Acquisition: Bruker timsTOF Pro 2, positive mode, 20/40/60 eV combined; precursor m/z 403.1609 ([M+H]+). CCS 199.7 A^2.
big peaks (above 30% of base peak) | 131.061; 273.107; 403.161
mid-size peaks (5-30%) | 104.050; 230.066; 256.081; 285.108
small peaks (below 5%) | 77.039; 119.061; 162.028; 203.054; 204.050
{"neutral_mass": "402.1528", "formula": "C18H17F3N8", "diagnostic_ions": "77.039 = phenyl", "rdbe": "13", "groups": "tertiary amine, benzene ring, piperazine, imidazole, pyrimidine, trifluoromethyl", "smiles": "FC(F)(F)c1cc(N2CCN(Cc3nc4ccccc4[nH]3)CC2)n2ncnc2n1"}
